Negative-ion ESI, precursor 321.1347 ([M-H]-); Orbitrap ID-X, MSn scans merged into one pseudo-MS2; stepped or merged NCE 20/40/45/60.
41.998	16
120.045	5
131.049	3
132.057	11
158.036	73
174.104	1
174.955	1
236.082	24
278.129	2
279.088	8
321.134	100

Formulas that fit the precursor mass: C18H26OS2 (-1.6 ppm), C14H23FO7 (-2.5 ppm), C18H18N4O2 (-3.1 ppm), C16H17F3N4 (+4.5 ppm); 19 CHNOPSFCl formulas within 5 ppm. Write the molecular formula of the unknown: C18H18N4O2. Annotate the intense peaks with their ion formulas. 279.088 C15H11N4O2-, 236.082 C14H10N3O-, 158.036 C8H4N3O-, 132.057 C7H6N3-, 120.045 C7H6NO-, 41.998 CNO-. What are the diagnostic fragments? 41.998 = cyanate. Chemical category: Organoheterocyclic compounds / Benzimidazoles. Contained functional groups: amide, benzene ring, imidazole. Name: Takinib. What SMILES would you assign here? CCCn1c(NC(=O)c2cccc(C(N)=O)c2)nc2ccccc21.
